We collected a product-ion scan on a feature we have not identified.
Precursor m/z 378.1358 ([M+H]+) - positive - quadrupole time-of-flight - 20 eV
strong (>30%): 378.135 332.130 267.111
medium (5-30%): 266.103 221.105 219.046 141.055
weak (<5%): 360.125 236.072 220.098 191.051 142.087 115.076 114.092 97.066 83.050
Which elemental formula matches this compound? C19H20FNO6
Please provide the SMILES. O=C(NC(C(=O)O)C1CCCOC1)c1ccc(COc2ccc(F)cc2)o1
Annotated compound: 2-({5-[(4-fluorophenoxy)methyl]furan-2-yl}formamido)-2-(oxan-3-yl)acetic acid
